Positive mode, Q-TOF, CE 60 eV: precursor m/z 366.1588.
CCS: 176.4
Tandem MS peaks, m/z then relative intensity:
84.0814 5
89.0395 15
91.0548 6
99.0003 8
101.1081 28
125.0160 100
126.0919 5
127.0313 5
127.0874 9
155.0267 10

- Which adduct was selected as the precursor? [M+H]+
- Elemental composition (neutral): C18H24ClN3O3
- Which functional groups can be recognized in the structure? amide, methoxy, urea, benzene ring, aryl chloride
- Putative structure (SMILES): COc1ccc(Cl)cc1CNC(=O)N1CCCN(C(=O)C2CC2)CC1
